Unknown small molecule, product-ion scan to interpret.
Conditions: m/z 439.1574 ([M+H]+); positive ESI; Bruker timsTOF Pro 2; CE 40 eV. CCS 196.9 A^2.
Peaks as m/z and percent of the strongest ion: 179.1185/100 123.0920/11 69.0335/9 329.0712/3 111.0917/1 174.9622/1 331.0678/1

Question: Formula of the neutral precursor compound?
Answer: C20H27ClN4O3S
Question: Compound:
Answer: 1-[4-(4-chlorobenzenesulfonyl)piperazin-1-yl]-2-methyl-3-(3,4,5-trimethyl-1H-pyrazol-1-yl)propan-1-one
Question: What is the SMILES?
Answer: Cc1c(C)nn(CC(C)C(=O)N2CCN(S(=O)(=O)c3ccc(Cl)cc3)CC2)c1C
